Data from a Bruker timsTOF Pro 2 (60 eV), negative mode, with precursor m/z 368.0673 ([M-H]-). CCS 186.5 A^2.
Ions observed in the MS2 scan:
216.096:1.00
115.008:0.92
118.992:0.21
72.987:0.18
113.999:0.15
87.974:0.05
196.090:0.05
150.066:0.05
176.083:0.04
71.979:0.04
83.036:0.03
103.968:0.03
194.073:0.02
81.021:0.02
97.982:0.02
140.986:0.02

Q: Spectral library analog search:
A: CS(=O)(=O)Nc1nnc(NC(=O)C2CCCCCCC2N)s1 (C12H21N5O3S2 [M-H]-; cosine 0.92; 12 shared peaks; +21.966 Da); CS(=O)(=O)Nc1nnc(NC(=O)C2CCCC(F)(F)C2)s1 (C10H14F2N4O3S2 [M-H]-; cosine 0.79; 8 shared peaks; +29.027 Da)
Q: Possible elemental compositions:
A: C16H12ClN7O2 (+1.3 ppm), C11H17F2N5O3S2 (+1.3 ppm), C18H12FN3O5 (-4.1 ppm); 137 CHNOPSFCl formulas within 10 ppm
Q: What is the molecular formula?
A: C11H17F2N5O3S2
Q: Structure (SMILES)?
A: CS(=O)(=O)Nc1nnc(NC(=O)C2CCN(CC(F)F)CC2)s1
